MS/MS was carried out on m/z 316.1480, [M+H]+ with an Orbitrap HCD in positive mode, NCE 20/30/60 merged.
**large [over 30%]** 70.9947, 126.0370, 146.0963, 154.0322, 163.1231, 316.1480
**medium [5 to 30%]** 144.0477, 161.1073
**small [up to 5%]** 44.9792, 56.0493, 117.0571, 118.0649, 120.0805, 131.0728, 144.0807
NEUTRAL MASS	315.1405
CANDIDATE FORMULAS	C17H21N3OS (+0.6 ppm), C14H22FN3O2S (-3.0 ppm), C14H19F2N3O3 (+4.0 ppm), C8H22ClN7O4 (-4.6 ppm); 16 CHNOPSFCl formulas within 5 ppm
FORMULA	C17H21N3OS
FRAGMENTS	163.1231 C10H15N2+, 161.1073 C10H13N2+, 154.0322 C7H8NOS+, 146.0963 C10H12N+, 131.0728 C9H9N+, 126.0370 C6H8NS+, 118.0649 C8H8N+, 117.0571 C8H7N+
SMILES	CCc1nc(CC(=O)N2CCC(c3ccccn3)CC2)cs1
NAME	2-(2-ethyl-1,3-thiazol-4-yl)-1-[4-(pyridin-2-yl)piperidin-1-yl]ethan-1-one
